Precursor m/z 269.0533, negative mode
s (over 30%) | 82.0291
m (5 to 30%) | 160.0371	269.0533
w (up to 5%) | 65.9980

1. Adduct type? [M-H]-
2. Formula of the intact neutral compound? C12H9F3N2O2
3. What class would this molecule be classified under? Benzene and substituted derivatives / Anilides
4. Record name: leflunomide
5. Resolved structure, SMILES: c1(C(F)(F)F)ccc(NC(=O)c2cnoc2C)cc1
6. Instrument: Orbitrap ID-X
7. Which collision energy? NCE 20
